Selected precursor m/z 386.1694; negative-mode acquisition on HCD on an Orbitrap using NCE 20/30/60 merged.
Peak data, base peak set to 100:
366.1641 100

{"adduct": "[M-H]-", "formula": "C18H24F3N3O3", "precursor_ion": "C18H23F3N3O3-", "neutral_losses": "FH (hydrogen fluoride) to 366.1641", "smiles": "O=C(NC1CCN(C(=O)c2ccoc2)CC1)C1CCCN(CC(F)(F)F)C1"}
